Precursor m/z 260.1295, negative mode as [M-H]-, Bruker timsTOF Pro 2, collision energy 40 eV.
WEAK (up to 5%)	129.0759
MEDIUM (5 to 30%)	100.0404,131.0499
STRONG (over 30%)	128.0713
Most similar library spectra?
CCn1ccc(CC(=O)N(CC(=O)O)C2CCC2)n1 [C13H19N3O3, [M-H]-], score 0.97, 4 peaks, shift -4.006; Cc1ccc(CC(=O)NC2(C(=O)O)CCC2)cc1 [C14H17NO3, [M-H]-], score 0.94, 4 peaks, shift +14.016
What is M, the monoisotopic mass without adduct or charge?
261.1365
Formula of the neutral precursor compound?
C15H19NO3
Top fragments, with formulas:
131.0499 C9H7O-; 128.0713 C6H10NO2-; 100.0404 C4H6NO2-
Suggested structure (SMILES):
Cc1ccc(CC(=O)N(CC(=O)O)C2CCC2)cc1
